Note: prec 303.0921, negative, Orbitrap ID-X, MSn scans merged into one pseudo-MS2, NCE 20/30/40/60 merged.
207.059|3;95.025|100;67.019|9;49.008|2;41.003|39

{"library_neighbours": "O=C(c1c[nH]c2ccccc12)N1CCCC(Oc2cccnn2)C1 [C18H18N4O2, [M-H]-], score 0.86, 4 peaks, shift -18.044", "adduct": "[M-H]-", "formula": "C14H16N4O2S", "fragments": "95.025 C4H3N2O-; 67.019 C4H3O-; 41.003 C2HO-", "smiles": "O=C(Nc1cccs1)N1CCCC(Oc2cccnn2)C1"}
